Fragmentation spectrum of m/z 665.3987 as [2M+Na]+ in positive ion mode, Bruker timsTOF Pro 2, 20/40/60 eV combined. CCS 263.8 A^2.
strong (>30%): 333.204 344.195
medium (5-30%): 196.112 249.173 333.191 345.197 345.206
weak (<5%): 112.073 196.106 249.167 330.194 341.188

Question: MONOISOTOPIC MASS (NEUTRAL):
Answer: 321.2052
Question: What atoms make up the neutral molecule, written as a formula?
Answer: C17H27N3O3
Question: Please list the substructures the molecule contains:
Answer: amide; methoxy; pyrimidine
Question: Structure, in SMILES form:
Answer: COC1(C(C)NC(=O)c2cnc(C)nc2C(C)C)CCOCC1
